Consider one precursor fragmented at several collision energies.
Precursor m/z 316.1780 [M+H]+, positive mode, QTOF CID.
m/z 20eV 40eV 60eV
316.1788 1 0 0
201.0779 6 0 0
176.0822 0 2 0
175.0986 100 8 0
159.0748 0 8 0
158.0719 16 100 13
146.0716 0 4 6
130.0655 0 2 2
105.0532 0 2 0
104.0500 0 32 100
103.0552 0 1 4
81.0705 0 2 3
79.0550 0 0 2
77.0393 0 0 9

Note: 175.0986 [C9H11N4+] is the top peak at low CE, replaced by 104.0500 [C7H6N+] once the energy is high.
Fragmentation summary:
175.0986 C9H11N4+, 158.0719 C9H8N3+, 104.0500 C7H6N+
Provide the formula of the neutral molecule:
C16H21N5O2
Best-matching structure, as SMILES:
O=C(NCc1nc(-c2ccccc2)n[nH]1)NC1CCC(O)CC1
